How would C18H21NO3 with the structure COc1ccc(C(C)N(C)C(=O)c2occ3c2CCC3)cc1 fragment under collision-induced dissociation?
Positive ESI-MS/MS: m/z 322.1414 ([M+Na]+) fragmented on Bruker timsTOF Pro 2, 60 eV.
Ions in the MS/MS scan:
(96.0800,89)
(105.0697,100)
(120.0568,79)
(122.0829,10)
(135.0790,43)
(253.0678,34)
(275.0697,9)
Ion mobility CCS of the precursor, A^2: 182.1
